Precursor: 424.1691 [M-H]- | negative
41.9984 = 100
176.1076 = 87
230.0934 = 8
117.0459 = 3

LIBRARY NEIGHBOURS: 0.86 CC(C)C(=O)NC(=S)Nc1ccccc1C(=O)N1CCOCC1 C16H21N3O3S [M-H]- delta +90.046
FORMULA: C23H27N3O3S
PRECURSOR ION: C23H26N3O3S-
DIAGNOSTIC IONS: 41.9984 = cyanate
GROUPS: amide, aniline nitrogen, benzene ring, morpholine
SMILES: CC(C)(C)c1ccc(C(=O)NC(=S)Nc2ccccc2C(=O)N2CCOCC2)cc1
INSTRUMENT: Orbitrap ID-X, MSn scans merged into one pseudo-MS2
COLLISION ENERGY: merged NCE 20/30/40/60
